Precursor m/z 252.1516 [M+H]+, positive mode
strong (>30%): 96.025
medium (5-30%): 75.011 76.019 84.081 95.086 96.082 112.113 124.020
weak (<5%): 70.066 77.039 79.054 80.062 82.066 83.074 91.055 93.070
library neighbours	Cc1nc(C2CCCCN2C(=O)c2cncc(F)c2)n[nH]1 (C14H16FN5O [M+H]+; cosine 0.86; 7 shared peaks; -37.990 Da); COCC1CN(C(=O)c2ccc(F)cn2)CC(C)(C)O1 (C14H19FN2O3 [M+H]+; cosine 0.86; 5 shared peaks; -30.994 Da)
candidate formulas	C10H19F2N3O2 (-0.8 ppm), C12H23ClFNO (-3.6 ppm), C13H18FN3O (+3.7 ppm), C10H22FN3OS (-9.7 ppm), C6H15F2N9 (+9.9 ppm); 9 CHNOPSFCl formulas within 10 ppm
formula	C13H18FN3O
diagnostic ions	84.081 = tetrahydropyridinium (piperidine type)
smiles	CC(N)C1CCCCN1C(=O)c1cncc(F)c1
name	1-[1-(5-fluoropyridine-3-carbonyl)piperidin-2-yl]ethan-1-amine
instrument	Bruker timsTOF Pro 2
collision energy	60 eV
ccs	160.0
